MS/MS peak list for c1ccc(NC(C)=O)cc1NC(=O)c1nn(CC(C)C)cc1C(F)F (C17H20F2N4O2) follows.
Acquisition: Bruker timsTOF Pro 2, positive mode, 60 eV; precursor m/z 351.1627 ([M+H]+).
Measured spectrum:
213.078 100
156.069 65
145.021 27
130.065 18
185.078 9
186.067 9
167.061 8
92.050 8
140.050 8
168.054 7
125.016 6
142.053 6
